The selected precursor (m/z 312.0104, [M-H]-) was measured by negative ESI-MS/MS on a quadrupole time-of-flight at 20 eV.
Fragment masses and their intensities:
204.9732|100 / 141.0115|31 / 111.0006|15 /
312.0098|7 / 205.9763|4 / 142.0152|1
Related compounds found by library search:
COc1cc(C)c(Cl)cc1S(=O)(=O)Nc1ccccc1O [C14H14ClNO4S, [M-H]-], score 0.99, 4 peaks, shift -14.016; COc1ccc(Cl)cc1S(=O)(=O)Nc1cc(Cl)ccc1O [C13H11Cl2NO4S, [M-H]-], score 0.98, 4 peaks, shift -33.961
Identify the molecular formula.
C13H12ClNO4S
Product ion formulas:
204.9732 C7H6ClO3S-; 141.0115 C7H6ClO-; 111.0006 C6H4Cl-
Give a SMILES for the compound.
COc1ccc(Cl)cc1S(=O)(=O)Nc1ccccc1O
Which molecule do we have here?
5-chloro-N-(2-hydroxyphenyl)-2-methoxybenzene-1-sulfonamide
